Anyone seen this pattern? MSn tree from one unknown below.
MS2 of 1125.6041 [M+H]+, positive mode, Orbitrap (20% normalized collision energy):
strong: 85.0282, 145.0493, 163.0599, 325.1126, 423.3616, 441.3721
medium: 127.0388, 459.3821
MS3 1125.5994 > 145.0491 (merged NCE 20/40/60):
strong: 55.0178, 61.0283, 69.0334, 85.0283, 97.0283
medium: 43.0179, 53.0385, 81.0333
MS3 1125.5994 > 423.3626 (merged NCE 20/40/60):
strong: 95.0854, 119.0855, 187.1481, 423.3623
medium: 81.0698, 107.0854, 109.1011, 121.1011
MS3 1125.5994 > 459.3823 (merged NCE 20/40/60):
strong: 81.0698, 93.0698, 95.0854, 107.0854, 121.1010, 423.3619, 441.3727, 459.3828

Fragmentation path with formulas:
C54H93O24+ -(C48H84O20)-> C6H9O4+
1. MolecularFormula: C54H92O24
2. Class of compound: Lipids and lipid-like molecules / Steroids and steroid derivatives
3. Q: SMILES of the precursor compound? CC(CCC(OC1OC(COC2OC(CO)C(O)C(O)C2O)C(O)C(O)C1OC1OC(CO)C(O)C(O)C1O)C(C)(C)O)C1CCC2(C)C3CC=C4C(CCC(OC5OC(CO)C(O)C(O)C5O)C4(C)C)C3(C)C(O)CC12C
4. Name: Siamenoside I
